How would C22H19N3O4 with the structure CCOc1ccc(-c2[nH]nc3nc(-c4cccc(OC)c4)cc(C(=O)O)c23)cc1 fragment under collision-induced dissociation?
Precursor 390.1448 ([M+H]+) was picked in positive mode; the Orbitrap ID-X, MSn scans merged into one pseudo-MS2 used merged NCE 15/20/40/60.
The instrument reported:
w (up to 5%): 333.1105,361.1057 [C20H15N3O4+]
m (5 to 30%): 289.1211,291.0897,319.0945,347.1268,362.1134 [C20H16N3O4+]
s (over 30%): 390.1446 [C22H20N3O4+]
